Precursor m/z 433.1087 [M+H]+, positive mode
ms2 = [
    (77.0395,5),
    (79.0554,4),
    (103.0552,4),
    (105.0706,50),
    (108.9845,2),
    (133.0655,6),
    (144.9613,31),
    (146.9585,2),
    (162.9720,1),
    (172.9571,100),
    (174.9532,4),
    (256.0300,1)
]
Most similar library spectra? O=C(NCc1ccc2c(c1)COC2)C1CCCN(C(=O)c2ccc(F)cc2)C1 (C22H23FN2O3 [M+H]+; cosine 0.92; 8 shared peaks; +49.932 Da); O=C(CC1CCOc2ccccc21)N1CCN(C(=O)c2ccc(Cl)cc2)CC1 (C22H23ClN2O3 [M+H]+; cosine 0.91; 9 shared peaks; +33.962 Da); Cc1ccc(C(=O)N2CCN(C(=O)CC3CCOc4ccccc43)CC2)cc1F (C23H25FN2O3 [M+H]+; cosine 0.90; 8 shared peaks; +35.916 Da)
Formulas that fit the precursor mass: C22H22Cl2N2O3 (+1.6 ppm), C10H21F5N6O3S2 (-5.2 ppm), C18H20N6O3S2 (-5.6 ppm), C14H23Cl2FN4O6 (+8.2 ppm); 297 CHNOPSFCl formulas within 10 ppm
Molecular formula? C22H22Cl2N2O3
Assign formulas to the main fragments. 172.9571 C7H3Cl2O+; 144.9613 C6H3Cl2+; 105.0706 C8H9+
Q: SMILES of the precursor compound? C(NC(=O)C1CCCN(C(=O)c2ccc(Cl)c(Cl)c2)C1)c1ccc2c(c1)COC2
MS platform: Bruker timsTOF Pro 2
CE: 60 eV
Collision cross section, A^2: 205.6
